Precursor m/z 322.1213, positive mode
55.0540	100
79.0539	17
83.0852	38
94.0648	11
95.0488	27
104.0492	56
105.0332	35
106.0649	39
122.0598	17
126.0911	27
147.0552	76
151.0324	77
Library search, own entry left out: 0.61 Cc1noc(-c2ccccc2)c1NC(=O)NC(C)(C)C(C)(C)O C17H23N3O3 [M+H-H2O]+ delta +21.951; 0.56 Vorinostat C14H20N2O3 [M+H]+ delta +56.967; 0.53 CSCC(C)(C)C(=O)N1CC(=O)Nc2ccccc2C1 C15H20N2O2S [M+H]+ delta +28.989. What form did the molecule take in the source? [M+H]+. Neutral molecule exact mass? 321.1147. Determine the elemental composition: C15H19N3O3S. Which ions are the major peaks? 151.0324 C7H7N2S+; 147.0552 C8H7N2O+; 106.0649 C7H8N+; 104.0492 C7H6N+; 55.0540 C4H7+. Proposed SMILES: CC1CCN(C(=O)C2=NN(C)c3ccccc3S2(=O)=O)CC1. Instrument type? Orbitrap ID-X. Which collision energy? NCE 60%.
